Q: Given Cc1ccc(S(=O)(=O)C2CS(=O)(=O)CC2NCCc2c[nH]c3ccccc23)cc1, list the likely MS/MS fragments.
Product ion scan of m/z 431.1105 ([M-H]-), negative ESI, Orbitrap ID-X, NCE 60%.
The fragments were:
63.9617 773 O2S-
64.9695 140 HO2S-
78.9853 76 CH3O2S-
91.0545 151 C7H7-
107.0492 52
129.0573 182 C9H7N-
130.0651 83 C9H8N-
142.0652 43 C10H8N-
155.0159 751 C7H7O2S-
159.0913 42 C10H11N2-
185.1069 999 C12H13N2-
